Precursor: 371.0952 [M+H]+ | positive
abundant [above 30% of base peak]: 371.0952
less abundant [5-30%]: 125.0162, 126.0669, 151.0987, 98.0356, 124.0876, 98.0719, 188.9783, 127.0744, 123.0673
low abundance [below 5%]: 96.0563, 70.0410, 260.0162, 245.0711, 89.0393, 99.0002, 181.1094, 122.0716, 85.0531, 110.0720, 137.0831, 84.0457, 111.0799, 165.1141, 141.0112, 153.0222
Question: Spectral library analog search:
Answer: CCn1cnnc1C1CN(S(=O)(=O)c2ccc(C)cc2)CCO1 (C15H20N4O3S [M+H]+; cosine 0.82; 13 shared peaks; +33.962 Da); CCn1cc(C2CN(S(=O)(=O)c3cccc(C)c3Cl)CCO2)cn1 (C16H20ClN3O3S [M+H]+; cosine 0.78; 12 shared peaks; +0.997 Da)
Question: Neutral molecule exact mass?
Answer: 370.0866
Question: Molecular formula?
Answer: C15H19ClN4O3S
Question: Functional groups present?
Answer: sulfonamide; benzene ring; morpholine; aryl chloride
Question: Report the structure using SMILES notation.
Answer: c1cc(C)c(S(=O)(=O)N2CCOC(c3nncn3CC)C2)c(Cl)c1
Question: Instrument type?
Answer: Bruker timsTOF Pro 2
Question: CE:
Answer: 20/40/60 eV combined
Question: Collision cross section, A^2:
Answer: 175.3
